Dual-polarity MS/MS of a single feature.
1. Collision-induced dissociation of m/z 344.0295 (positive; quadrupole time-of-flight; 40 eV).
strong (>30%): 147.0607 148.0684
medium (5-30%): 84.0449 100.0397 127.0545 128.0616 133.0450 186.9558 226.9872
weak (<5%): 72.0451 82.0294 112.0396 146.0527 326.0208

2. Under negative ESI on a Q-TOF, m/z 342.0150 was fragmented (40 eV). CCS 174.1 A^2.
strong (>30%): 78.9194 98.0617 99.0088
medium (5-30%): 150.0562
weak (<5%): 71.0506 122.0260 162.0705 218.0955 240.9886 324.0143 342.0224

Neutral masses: 343.0222 from 344.0295 as [M+H]+; 343.0223 from 342.0150 as [M-H]-.
FORMULA	C14H15BrFNO3
FRAGMENTS	from the [M-H]- precursor, 162.0705 C10H9FN-, 150.0562 C8H8NO2-, 99.0088 C4H3O3-, 98.0617 C5H8NO-, 78.9194 Br-
SMILES	O=C(O)CCC(=O)N1CCCC1c1cc(F)cc(Br)c1
